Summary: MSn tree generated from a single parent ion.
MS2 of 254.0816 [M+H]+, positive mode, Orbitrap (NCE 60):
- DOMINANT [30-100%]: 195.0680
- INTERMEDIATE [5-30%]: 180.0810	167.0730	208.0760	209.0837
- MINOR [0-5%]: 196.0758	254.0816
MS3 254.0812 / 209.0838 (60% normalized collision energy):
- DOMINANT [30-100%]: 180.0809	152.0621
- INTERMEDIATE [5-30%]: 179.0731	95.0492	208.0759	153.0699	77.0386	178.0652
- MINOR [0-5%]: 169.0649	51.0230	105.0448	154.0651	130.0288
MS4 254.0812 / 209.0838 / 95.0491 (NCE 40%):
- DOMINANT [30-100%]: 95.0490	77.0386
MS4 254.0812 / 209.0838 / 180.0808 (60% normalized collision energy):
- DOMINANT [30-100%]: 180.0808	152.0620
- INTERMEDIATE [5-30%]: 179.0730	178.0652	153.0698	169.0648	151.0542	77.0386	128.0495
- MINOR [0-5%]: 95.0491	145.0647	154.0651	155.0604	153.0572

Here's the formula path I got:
C15H12NO3+, minus CHO2 gives C14H11NO+, minus CHO gives C13H10N+
1. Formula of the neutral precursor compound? C15H11NO3
2. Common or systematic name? Cridanimod
3. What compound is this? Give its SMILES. O=C(O)Cn1c2ccccc2c(=O)c2ccccc21
